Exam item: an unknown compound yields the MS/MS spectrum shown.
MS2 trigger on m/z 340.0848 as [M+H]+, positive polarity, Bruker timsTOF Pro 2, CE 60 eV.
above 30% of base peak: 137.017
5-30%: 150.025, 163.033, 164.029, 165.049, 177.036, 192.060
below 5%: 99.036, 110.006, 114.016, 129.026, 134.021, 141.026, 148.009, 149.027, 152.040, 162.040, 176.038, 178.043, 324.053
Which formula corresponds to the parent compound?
C14H12F3N5S
In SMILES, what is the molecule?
CCc1cc2c(NCc3nccc(C(F)(F)F)n3)ncnc2s1
